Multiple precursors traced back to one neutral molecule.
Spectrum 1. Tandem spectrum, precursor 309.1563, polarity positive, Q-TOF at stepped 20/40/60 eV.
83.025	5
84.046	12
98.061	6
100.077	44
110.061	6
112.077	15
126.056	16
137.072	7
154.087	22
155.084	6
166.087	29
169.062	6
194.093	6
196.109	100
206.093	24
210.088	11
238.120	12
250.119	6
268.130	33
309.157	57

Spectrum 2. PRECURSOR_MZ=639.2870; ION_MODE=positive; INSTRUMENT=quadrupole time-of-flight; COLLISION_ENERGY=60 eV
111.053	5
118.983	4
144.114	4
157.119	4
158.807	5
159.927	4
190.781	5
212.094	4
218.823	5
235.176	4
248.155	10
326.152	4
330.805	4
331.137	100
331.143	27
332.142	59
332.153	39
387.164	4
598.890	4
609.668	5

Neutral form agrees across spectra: 308.1490 from 309.1563 as [M+H]+, 308.1489 from 639.2870 as [2M+Na]+.
Identify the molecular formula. C14H20N4O4. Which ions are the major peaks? from the [M+H]+ precursor, 206.093 C10H12N3O2+; 196.109 C9H14N3O2+; 166.087 C9H12NO2+; 154.087 C8H12NO2+; 100.077 C5H10NO+. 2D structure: O=C(C1CN(C(C)=O)C1)N1CCOC(C)C1c1nc(C)no1.
